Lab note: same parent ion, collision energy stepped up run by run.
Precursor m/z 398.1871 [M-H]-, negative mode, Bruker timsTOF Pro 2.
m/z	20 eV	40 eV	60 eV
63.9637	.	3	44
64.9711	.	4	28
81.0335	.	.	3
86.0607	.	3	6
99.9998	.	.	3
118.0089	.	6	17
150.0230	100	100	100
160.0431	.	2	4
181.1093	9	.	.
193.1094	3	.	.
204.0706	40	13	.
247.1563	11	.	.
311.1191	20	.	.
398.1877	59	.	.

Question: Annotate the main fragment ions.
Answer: 311.1191 C13H19N4O3S-; 247.1563 C13H19N4O-; 204.0706 C8H14NO3S-; 150.0230 C4H8NO3S-; 64.9711 HO2S-; 63.9637 O2S-
Question: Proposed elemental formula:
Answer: C17H29N5O4S
Question: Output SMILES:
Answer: CC(C)Cn1cc(NC(=O)N2CCCC(S(=O)(=O)N3CCOCC3)C2)cn1
Question: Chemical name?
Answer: N-[1-(2-methylpropyl)-1H-pyrazol-4-yl]-3-(morpholine-4-sulfonyl)piperidine-1-carboxamide
